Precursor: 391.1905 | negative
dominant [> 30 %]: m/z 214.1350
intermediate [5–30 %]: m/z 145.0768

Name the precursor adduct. [M+Cl]-. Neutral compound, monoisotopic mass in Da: 356.2212. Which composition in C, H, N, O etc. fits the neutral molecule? C20H28N4O2. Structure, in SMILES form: CCNC(=O)CCCC(=O)N1CCCC(c2nc3ccc(C)cc3[nH]2)C1. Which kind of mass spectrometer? Orbitrap ID-X. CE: NCE 60.
